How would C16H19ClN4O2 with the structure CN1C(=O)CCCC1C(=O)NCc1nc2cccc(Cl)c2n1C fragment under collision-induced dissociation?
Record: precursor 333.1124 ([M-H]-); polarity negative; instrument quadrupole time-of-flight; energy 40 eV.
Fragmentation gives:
83.052|6 = C5H7O-
151.006|3 = C7H4ClN2-
165.022|100 = C8H6ClN2-
178.019|7 = C8H5ClN3-
333.108|3
